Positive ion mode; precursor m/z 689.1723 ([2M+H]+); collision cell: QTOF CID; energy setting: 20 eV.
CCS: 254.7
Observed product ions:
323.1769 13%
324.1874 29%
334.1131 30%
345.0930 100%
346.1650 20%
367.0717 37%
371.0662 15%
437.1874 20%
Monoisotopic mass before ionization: 344.0831
Best-fit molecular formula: C17H16N2O4S
